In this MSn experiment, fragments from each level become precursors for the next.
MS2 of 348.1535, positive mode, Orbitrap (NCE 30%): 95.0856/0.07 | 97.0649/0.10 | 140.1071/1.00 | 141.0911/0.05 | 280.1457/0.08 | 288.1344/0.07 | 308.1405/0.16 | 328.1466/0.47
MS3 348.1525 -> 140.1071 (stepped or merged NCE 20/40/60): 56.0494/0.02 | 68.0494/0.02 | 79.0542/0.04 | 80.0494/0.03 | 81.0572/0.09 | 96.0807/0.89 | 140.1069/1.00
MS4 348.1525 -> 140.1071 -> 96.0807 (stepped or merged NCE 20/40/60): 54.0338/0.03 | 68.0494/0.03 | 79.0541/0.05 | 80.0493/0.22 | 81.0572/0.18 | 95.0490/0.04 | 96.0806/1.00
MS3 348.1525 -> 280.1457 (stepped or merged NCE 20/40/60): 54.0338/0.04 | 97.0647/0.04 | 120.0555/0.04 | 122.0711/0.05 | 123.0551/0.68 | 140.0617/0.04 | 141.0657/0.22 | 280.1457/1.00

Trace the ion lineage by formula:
C15H21F3N3O3+ -(C7H7F3N2O2)-> C8H14NO+ -(C2H4O)-> C6H10N+
C15H21F3N3O3+ -(CH2F2O)-> C14H19FN3O2+
1. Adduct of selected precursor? [M+H]+
2. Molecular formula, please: C15H20F3N3O3
3. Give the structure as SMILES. FC(F)(F)c1nn(C)cc1CC(=O)N1CCCC(CCC(=O)O)C1
